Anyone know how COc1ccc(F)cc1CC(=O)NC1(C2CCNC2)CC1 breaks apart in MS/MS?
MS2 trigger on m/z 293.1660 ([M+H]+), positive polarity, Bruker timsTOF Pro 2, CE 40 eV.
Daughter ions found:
<peak mz="139.0565" i="100"/>; <peak mz="98.0972" i="76"/>; <peak mz="109.0456" i="60"/>; <peak mz="110.0973" i="52"/>; <peak mz="111.0610" i="15"/>; <peak mz="108.0815" i="13"/>; <peak mz="81.0702" i="8"/>; <peak mz="96.0814" i="8"/>; <peak mz="79.0546" i="5"/>; <peak mz="91.0547" i="5"/>; <peak mz="82.0652" i="4"/>; <peak mz="83.0292" i="4"/>; <peak mz="127.1235" i="3"/>; <peak mz="70.0654" i="3"/>; <peak mz="176.0639" i="3"/>; <peak mz="68.0500" i="3"/>
CCS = 167.0
